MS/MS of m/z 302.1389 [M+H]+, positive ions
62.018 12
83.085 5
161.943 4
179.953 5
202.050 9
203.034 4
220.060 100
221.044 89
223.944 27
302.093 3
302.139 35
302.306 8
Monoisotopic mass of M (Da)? 301.1314. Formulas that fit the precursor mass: C17H19NO4 (+0.7 ppm), C12H22F3NO2S (-2.4 ppm), C14H20FNO5 (-3.1 ppm), C11H20N5O3P (+4.1 ppm); 14 CHNOPSFCl formulas within 5 ppm. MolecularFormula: C17H19NO4. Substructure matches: amide; methoxy; benzene ring. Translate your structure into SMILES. COc1cccc2cc(C(=O)NC3CCCCC3)c(=O)oc12. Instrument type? Orbitrap ID-X. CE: NCE 20%.
